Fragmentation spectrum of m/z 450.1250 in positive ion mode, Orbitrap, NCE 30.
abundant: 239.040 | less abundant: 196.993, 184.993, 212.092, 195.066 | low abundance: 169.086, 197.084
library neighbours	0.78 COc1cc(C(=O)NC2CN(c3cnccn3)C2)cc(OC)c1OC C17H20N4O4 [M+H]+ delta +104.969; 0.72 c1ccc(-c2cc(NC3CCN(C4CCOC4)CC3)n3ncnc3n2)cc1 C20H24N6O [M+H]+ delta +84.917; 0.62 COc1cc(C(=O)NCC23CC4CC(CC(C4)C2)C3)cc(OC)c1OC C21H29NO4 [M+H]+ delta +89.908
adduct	[M+H]+
candidate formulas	C21H24ClN3O4S (+0.3 ppm), C18H19N5O9 (-1.2 ppm), C10H24Cl2F3N7O5 (+2.0 ppm), C25H21FNO4P (-3.3 ppm), C27H19ClF3N (+4.3 ppm); 142 CHNOPSFCl formulas within 5 ppm
formula	C21H24ClN3O4S
rdbe	11
smiles	COc1cc(C(=O)NC(=S)Nc2cccc(Cl)c2N2CCCC2)cc(OC)c1OC
